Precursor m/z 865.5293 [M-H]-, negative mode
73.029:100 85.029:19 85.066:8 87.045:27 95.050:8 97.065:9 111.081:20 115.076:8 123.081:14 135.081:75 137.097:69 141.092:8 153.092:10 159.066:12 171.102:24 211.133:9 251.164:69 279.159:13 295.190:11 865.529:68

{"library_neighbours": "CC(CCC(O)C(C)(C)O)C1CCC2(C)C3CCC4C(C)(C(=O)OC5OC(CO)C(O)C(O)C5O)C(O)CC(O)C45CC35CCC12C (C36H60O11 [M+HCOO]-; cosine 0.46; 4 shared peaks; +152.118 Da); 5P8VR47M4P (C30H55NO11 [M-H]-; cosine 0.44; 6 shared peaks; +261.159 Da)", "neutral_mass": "866.5392", "formula": "C47H78O14", "fragments": "251.164 C15H23O3-; 171.102 C9H15O3-; 137.097 C9H13O-; 135.081 C9H11O-; 111.081 C7H11O-; 87.045 C4H7O2-; 85.029 C4H5O2-; 73.029 C3H5O2-", "np_class": "Polyketides > Polyethers", "smiles": "COC1CCC(OC2CC(C3(C)CCC4(CC(O)C(C)C(C(C)C=C(C)C(=O)C(C)CC(C)C(=O)O)O4)O3)OC3(OC(C4OC(O)(CO)C(C)CC4C)CC3C)C2C)OC1C", "name": "Dianemycin", "reported_from": "Streptomyces bingchenggensis, Streptomyces nanchangensis, among others", "instrument": "Orbitrap ID-X, MSn scans merged into one pseudo-MS2", "collision_energy": "stepped or merged NCE 20/40/45/60"}
